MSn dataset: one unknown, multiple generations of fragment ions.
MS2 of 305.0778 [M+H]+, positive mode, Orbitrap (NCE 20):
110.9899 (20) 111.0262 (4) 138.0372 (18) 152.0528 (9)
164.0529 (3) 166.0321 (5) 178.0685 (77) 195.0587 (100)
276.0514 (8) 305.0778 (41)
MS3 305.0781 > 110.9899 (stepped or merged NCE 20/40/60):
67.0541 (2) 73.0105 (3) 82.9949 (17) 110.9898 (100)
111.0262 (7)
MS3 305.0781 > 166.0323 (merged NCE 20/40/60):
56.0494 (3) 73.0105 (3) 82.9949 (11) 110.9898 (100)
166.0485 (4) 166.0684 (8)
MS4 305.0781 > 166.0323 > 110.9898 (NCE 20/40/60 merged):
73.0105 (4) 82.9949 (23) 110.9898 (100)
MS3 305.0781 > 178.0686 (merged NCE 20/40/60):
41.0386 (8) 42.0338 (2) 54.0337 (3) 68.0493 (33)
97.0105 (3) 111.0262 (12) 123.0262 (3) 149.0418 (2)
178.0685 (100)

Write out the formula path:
C15H17N2OS2+ -(C10H14N2S)-> C5H3OS+
C15H17N2OS2+ -(C7H9NS)-> C8H8NOS+ -(C3H5N)-> C5H3OS+
C15H17N2OS2+ -(C5H5NOS)-> C10H12NS+
1. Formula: C15H16N2OS2
2. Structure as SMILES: O=C(c1ccsc1)N1CC(N2CCc3sccc3C2)C1
